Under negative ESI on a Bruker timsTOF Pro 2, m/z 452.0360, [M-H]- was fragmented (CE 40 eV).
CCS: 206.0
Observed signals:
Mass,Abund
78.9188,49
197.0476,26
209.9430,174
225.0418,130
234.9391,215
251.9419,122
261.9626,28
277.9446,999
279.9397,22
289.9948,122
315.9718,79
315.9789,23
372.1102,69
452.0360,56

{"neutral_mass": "453.0437", "precursor_ion": "C20H15BrN5O3-", "fragments": "372.1102 C20H14N5O3-, 315.9718 C13H7BrN3O2-, 225.0418 C11H5N4O2-, 78.9188 Br-", "neutral_losses": "BrH (hydrogen bromide) to 372.1102", "diagnostic_ions": "78.9188 = bromide", "formula": "C20H16BrN5O3", "rdbe": "15", "groups": "lactam; benzene ring; imidazole; aryl bromide", "smiles": "O=C1CCC(c2noc(-c3cc(Br)cc4[nH]c(=O)[nH]c34)n2)CN1c1ccccc1"}
